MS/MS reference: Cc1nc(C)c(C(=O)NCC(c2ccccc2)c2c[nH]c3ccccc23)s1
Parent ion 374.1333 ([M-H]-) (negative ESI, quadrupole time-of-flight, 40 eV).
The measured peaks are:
70.9968|100;77.0401|9;112.0238|50;116.0520|11;128.0520|10;155.0309|4;205.0892|43;206.0973|15
